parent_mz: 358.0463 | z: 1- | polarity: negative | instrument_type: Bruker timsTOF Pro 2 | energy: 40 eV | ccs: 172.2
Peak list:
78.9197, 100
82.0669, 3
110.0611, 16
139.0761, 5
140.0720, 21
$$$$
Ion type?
[M-H]-
Monoisotopic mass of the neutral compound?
359.0532
What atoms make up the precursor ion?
C15H18BrFNO3-
For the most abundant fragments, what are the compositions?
140.0720 C7H10NO2-; 139.0761 C8H11O2-; 110.0611 C6H8NO-; 82.0669 C5H8N-; 78.9197 Br-
Fragment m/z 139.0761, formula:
C8H11O2-
What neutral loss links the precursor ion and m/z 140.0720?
C8H8BrFO
Any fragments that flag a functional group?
78.9197 = bromide
Elemental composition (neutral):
C15H19BrFNO3
rdbe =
6
Which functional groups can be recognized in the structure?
amide; alcohol; benzene ring; aryl fluoride; aryl bromide
What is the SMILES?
O=C(NC(CCO)C1CCOCC1)c1ccc(F)cc1Br
